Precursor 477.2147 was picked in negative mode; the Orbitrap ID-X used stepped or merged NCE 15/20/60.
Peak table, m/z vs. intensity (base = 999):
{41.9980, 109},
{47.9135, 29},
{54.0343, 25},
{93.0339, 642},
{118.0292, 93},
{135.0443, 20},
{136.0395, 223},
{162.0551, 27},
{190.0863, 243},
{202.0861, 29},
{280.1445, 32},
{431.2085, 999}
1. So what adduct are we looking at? [M+HCOO]-
2. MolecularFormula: C25H28N4O3
3. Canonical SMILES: COc1ccccc1C(=O)NC1CCN(C(=O)c2cc(-c3ccc(C)cc3C)n[nH]2)CC1
